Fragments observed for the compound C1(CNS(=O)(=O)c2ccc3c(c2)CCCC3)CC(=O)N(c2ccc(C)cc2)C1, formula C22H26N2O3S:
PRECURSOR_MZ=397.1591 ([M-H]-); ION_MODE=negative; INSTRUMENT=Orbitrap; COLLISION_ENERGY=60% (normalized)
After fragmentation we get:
FAINT (0-5%): 63.962 [O2S-]	79.981 [H2NO2S-]
MODERATE (5-30%): 146.097 [C10H12N-]	195.048 [C10H11O2S-]
INTENSE (30-100%): 210.059 [C10H12NO2S-]
